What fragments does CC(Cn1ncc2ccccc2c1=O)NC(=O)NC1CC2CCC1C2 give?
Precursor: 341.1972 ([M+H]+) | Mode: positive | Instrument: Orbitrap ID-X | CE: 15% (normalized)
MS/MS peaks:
112.1118 | 0.25 (C7H14N+); 187.0865 | 0.14 (C11H11N2O+); 204.1130 | 1.00 (C11H14N3O+); 230.0925 | 0.21 (C12H12N3O2+); 341.1966 | 0.08 (C19H25N4O2+)
